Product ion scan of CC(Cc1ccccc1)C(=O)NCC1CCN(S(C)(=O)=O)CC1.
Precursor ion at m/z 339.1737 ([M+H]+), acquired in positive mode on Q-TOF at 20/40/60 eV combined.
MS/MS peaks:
91.055 999 C7H7+
98.097 25 C6H12N+
119.086 396 C9H11+
147.081 60 C10H11O+
176.075 334 C7H14NO2S+
193.101 321
339.174 399 C17H27N2O3S+
Ion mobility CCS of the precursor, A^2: 174.5
